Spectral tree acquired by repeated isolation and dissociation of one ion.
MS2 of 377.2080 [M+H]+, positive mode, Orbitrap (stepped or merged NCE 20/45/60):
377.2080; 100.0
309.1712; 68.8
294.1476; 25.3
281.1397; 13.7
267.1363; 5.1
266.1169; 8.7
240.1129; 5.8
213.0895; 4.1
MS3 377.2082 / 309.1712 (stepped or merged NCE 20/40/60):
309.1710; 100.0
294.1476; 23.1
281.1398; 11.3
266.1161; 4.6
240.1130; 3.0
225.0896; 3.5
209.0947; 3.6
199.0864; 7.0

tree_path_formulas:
C21H25N6O+, minus C3H4N2 gives C18H21N4O+
1. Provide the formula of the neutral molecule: C21H24N6O
2. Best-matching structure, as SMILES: COc1ccccc1-c1c(C)nn2c(NCCCn3ccnc3)cc(C)nc12
